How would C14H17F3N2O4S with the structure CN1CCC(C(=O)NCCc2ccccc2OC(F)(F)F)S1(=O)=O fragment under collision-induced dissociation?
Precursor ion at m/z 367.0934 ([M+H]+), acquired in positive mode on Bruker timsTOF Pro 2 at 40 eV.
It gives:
-----
77.0395=4%
82.0660=6% <C5H8N+>
84.0820=3% <C5H10N+>
98.0610=5% <C5H8NO+>
99.0924=4% <C5H11N2+>
103.0550=56%
121.0656=4%
123.0612=26%
149.0406=11%
166.0673=9%
169.0470=12%
189.0531=100% <C9H8F3O+>
256.0952=7% <C13H13F3NO+>
287.1378=19% <C14H18F3N2O+>
-----
Collision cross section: 173.8
